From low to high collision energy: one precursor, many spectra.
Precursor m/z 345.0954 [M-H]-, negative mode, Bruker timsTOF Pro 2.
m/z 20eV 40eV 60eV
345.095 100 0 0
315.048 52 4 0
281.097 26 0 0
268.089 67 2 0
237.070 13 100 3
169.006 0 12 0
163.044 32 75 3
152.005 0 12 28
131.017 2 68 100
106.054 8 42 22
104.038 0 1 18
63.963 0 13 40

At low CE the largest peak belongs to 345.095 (C14H21N2O4S2-); by high CE, 131.017 (C5H7O2S-) is largest.
1. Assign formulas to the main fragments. 315.048 C12H15N2O4S2-, 163.044 C6H11O3S-, 131.017 C5H7O2S-, 63.963 O2S-
2. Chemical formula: C14H22N2O4S2
3. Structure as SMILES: COC(CS(=O)(=O)Nc1ccccc1N=S(C)(C)=O)C1CC1
